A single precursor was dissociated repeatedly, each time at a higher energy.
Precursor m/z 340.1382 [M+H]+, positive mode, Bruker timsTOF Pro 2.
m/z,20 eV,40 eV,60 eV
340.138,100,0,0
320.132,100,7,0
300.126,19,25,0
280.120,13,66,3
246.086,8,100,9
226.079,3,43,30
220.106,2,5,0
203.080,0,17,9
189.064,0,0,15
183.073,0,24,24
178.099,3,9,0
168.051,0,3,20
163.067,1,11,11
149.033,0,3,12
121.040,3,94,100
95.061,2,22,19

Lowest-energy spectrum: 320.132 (C15H16F2N5O+) on top. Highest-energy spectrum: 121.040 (C6H5N2O+) on top.
Question: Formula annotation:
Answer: C15H16F3N5O
Question: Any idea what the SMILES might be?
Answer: N(CC1CCc2nc(C(F)(F)F)cn2C1)C(=O)Nc1cccnc1
